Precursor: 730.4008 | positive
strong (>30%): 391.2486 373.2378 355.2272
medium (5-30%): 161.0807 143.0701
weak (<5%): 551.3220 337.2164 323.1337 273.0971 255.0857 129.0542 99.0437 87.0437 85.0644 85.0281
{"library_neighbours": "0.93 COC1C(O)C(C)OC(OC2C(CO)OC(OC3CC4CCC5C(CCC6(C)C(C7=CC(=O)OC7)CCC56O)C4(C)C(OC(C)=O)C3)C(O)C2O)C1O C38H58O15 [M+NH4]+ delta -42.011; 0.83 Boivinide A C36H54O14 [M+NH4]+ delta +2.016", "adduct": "[M+NH4]+", "formula": "C36H56O14", "class": "Lipids and lipid-like molecules > Steroids and steroid derivatives > Steroid lactones", "name": "Acobioside a", "smiles": "COC1C(O)C(OC2CC(O)C3(C)C(CCC4C3CCC3(C)C(C5=CC(=O)OC5)CCC43O)C2)OC(C)C1OC1OC(CO)C(O)C(O)C1O", "reported_from": "Acokanthera oblongifolia", "instrument": "Orbitrap ID-X", "collision_energy": "15% (normalized)"}
